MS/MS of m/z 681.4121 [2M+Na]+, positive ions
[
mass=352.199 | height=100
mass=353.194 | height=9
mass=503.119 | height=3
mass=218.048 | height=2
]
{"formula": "C19H27N3O2", "instrument": "Bruker timsTOF Pro 2", "collision_energy": "40 eV", "ccs": "264.4"}
